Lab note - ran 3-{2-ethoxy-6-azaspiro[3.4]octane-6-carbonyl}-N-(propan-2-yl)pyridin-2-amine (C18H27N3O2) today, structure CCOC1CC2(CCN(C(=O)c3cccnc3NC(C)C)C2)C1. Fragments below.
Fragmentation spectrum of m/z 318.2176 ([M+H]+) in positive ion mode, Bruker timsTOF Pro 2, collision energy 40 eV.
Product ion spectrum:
large [above 30% of base peak]: m/z 121.0404,145.0766,163.0871
medium [5-30%]: m/z 93.0456,156.1390
small [below 5%]: m/z 123.0565
